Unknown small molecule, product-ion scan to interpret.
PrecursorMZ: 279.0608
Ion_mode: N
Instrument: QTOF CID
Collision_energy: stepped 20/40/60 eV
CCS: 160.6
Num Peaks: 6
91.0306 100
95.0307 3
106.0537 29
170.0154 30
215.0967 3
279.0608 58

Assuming [M-H]-, what neutral mass results? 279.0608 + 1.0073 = 280.0681 Da.
44 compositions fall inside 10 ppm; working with C13H13FN2O2S (-0.4 ppm; RDBE 8).
Reading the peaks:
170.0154 C6H6N2O2S-, loss of C7H6F
106.0537 C6H6N2-, loss of C7H6FO2S
95.0307 C6H4F-, loss of C7H8N2O2S
91.0306 C5H3N2-, loss of C8H9FO2S
Fragmentation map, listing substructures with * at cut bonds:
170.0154 *S(=O)(=O)Nc1cccc(C)n1
106.0537 *Nc1cccc(C)n1
95.0307 *c1cccc(F)c1
91.0306 *Nc1cccc(*)n1
The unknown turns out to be 1-(3-fluorophenyl)-N-(6-methylpyridin-2-yl)methanesulfonamide; its formula is C13H13FN2O2S and its SMILES is Cc1cccc(NS(=O)(=O)Cc2cccc(F)c2)n1.
